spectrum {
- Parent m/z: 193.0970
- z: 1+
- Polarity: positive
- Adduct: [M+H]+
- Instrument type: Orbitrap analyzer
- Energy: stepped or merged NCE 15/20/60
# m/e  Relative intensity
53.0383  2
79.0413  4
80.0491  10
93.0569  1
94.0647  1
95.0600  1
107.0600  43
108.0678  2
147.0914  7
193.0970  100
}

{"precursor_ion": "C10H13N2O2+", "formula": "C10H12N2O2", "rdbe": "6", "smiles": "O=C(O)C1CCN(c2ccncc2)C1"}
